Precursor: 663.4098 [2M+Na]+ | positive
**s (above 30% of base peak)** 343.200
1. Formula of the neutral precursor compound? C18H28N2O3
2. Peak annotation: 343.200 C18H28N2NaO3+
3. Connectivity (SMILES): COC1CCN(C(=O)NCCc2cc(C)c(O)c(C)c2)C(C)C1
4. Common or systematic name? N-[2-(4-hydroxy-3,5-dimethylphenyl)ethyl]-4-methoxy-2-methylpiperidine-1-carboxamide
5. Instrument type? Bruker timsTOF Pro 2
6. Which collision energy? stepped 20/40/60 eV
7. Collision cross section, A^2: 250.2
